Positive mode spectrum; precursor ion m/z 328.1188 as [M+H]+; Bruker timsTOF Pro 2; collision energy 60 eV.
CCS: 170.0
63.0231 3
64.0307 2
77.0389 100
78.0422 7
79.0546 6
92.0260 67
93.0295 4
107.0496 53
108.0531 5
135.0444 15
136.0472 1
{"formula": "C18H17NO5", "fragments": "135.0444 C8H7O2+; 107.0496 C7H7O+; 92.0260 C6H4O+; 79.0546 C6H7+; 77.0389 C6H5+", "diagnostic_ions": "135.0444 = methylenedioxybenzyl or methoxybenzoyl; 77.0389 = phenyl", "smiles": "COC(=O)C1CN(C(=O)c2cccc(OC)c2)c2ccccc2O1"}
